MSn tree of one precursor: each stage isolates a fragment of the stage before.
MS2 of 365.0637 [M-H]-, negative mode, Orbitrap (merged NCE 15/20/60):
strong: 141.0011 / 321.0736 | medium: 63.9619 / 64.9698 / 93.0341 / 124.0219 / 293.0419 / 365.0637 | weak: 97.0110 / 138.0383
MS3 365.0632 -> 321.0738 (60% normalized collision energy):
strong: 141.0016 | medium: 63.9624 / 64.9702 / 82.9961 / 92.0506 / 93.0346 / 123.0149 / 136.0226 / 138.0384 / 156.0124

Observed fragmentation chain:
C16H17N2O4S2- -(CO2)-> C15H17N2O2S2-
Formula: C16H18N2O4S2
Smiles: N1(C(C(=O)O)c2ccsc2)CCN(S(=O)(=O)c2ccccc2)CC1
